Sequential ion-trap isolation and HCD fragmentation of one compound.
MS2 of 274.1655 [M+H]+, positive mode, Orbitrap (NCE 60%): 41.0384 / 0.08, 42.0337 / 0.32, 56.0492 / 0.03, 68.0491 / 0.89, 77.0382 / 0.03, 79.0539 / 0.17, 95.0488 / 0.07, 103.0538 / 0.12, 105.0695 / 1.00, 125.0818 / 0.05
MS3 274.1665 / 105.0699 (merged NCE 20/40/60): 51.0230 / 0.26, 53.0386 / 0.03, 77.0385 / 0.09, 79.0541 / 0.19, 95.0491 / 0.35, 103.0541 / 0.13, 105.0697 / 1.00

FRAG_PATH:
C14H20N5O+, minus C6H11N5O gives C8H9+
1. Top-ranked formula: C14H19N5O
2. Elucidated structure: Cn1cc(CN(CC(N)=O)C(C)c2ccccc2)nn1
